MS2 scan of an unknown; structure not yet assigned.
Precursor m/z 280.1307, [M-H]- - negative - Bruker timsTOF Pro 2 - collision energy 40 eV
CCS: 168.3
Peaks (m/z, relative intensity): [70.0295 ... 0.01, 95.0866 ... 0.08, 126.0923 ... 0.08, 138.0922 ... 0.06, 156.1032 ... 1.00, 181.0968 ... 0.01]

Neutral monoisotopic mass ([M-H]-): 280.1307 + 1.0073 = 281.1380 Da
Candidate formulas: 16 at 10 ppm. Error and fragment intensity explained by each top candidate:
C13H19N3O4 +1.5 ppm, 100%
C11H24NO5P -4.4 ppm, 100%
C8H20ClN7O2 +4.5 ppm, 100%
C11H16FN7O -7.3 ppm, 100%
C12H22F2NO2P +8.4 ppm, 100%
Equal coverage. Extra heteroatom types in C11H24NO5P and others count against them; C13H19N3O4 stands (+1.5 ppm, RDBE 6).
Fragment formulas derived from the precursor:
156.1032 C8H14NO2-, loss of C5H4N2O2
138.0922 C8H12NO-, loss of C5H6N2O3
126.0923 C7H12NO-, loss of C6H6N2O3
95.0866 C7H11-, loss of C6H7N3O4
Thus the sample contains 2-{3-[3-(oxan-4-yl)propanamido]-1H-pyrazol-1-yl}acetic acid (C13H19N3O4), drawn as O=C(O)Cn1ccc(NC(=O)CCC2CCOCC2)n1.
